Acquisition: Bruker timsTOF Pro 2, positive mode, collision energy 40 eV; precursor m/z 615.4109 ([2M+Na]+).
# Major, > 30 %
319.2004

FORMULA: C16H28N2O3
FRAGMENTS: 319.2004 C16H28N2NaO3+
RDBE: 4
